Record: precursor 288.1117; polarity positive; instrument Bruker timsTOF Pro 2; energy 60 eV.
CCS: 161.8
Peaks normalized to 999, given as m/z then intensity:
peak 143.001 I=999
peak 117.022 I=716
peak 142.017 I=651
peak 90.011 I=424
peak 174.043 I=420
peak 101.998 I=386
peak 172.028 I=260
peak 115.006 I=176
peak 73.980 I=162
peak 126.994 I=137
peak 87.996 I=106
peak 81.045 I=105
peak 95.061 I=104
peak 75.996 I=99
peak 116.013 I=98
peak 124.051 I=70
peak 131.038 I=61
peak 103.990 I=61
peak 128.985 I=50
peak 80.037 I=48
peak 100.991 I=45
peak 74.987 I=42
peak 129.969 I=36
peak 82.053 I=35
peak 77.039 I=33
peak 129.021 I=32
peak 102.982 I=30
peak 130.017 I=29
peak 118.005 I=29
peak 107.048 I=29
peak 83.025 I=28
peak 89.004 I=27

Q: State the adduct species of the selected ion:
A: [M+H]+
Q: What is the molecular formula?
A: C12H18ClN3O3
Q: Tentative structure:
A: COc1ncc(Cl)c(N(C)CC2(O)CCOCC2)n1
Q: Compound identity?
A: 4-{[(5-chloro-2-methoxypyrimidin-4-yl)(methyl)amino]methyl}oxan-4-ol
